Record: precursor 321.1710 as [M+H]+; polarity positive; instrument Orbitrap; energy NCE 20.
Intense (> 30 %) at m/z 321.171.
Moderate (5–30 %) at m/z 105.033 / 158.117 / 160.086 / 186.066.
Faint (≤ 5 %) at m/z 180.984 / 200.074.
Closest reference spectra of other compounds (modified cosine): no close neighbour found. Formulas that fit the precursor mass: C19H20N4O (0.0 ppm), C14H20F4N4 (+4.1 ppm), C18H24O5 (+4.2 ppm), C8H23ClF2N8O (-4.4 ppm); 15 CHNOPSFCl formulas within 5 ppm. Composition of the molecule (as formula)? C19H20N4O. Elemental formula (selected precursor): C19H21N4O+. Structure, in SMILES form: Cc1cc(C)c(NC(=O)c2cnn(-c3ccccn3)c2C)c(C)c1.
